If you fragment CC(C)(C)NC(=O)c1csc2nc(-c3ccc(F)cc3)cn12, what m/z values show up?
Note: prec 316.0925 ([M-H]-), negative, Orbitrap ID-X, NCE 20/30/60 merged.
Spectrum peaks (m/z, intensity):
57.9750	86
95.9905	31
185.0507	158
216.0147	50	C11H5FN2S-
217.0230	999	C11H6FN2S-
261.0130	37
316.0924	35	C16H15FN3OS-
